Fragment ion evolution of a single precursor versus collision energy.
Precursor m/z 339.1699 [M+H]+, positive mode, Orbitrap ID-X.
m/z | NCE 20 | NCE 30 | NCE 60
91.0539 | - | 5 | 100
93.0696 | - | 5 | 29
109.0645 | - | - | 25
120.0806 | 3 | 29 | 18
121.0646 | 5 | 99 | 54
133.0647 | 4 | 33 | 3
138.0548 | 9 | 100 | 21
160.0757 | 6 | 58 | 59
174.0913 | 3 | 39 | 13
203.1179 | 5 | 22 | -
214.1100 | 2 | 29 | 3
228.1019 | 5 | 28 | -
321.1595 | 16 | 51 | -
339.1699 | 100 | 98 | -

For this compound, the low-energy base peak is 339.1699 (C20H23N2O3+) and the high-energy base peak is 91.0539 (C7H7+).
Formula: C20H22N2O3
Smiles: Cc1ccccc1OCC(=O)NCC1CC(=O)N(c2ccccc2)C1
